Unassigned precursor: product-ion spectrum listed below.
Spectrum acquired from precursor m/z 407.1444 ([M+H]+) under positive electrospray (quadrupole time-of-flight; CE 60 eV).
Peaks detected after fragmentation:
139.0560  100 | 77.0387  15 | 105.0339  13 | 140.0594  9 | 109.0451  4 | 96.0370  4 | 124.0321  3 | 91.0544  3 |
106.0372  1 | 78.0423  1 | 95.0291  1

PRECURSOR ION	C20H24FN2O4S+
FORMULA	C20H23FN2O4S
SMILES	COc1ccc(CN(C)C(=O)c2cccc(S(=O)(=O)N3CCCC3)c2)cc1F
